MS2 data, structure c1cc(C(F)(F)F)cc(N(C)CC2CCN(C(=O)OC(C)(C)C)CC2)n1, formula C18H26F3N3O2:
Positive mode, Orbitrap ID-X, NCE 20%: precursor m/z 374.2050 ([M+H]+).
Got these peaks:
98.096 [91] [C6H12N+] 274.153 [100] [C13H19F3N3+] 318.142 [26] [C14H19F3N3O2+]
